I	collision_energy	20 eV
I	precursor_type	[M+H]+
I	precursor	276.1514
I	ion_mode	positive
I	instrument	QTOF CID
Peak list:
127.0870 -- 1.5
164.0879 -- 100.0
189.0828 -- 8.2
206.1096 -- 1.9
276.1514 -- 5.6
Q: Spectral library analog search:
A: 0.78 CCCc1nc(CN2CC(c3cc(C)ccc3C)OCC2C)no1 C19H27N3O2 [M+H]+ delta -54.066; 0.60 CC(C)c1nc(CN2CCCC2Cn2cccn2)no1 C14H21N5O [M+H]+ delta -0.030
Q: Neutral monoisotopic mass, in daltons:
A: 275.1434
Q: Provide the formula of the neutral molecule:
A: C15H18FN3O
Q: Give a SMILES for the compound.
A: CC(C)c1nc(CN2CCc3cc(F)ccc3C2)no1
